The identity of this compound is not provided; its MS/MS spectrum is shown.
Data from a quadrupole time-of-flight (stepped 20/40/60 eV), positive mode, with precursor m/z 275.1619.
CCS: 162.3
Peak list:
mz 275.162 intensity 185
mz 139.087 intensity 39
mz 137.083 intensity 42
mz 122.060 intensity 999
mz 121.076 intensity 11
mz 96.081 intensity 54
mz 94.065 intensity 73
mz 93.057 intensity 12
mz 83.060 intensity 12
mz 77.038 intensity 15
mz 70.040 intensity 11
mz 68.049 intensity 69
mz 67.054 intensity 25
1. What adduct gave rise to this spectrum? [M+H]+
2. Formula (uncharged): C13H18N6O
3. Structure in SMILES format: Cc1ccc(C(=O)NC2CNCC2n2ccnn2)n1C
